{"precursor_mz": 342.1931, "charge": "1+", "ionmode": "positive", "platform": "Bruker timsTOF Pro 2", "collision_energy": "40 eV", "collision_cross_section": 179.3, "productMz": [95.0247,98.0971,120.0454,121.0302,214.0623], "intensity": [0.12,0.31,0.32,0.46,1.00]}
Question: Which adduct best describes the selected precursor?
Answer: [M+H]+
Question: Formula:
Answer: C18H23N5O2
Question: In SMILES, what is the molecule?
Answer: CN1CCCC(N(C)C(=O)c2ccc(NC(=O)c3cc[nH]n3)cc2)C1
Question: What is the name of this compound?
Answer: N-{4-[methyl(1-methylpiperidin-3-yl)carbamoyl]phenyl}-1H-pyrazole-3-carboxamide
